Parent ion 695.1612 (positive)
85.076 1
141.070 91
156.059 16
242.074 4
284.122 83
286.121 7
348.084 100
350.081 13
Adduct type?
[2M+H]+
Neutral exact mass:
347.0762
From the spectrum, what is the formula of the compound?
C16H17N3O2S2
Label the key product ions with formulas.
348.084 C16H18N3O2S2+; 141.070 C11H9+
Substructures:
sulfone; benzene ring
Annotated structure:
CCCNc1nnc(S(=O)(=O)Cc2cccc3ccccc23)s1
Instrument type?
Bruker timsTOF Pro 2
Which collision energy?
20/40/60 eV combined
Collision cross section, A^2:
245.3
